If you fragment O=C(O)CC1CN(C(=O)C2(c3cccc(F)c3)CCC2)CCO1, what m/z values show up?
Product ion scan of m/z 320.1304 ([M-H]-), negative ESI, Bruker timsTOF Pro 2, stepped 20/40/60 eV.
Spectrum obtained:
30-100%: [149.077 320.130]
5-30%: [117.054 121.045 147.061 236.109]
CCS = 183.0
